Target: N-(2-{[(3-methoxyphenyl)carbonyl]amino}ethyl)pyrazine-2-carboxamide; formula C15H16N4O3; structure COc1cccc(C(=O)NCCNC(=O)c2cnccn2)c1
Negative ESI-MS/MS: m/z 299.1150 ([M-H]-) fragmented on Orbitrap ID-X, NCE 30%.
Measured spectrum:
INTENSE [>30%]: 41.998 / 122.035 / 150.055 / 299.114
FAINT [<5%]: 148.051 / 219.077
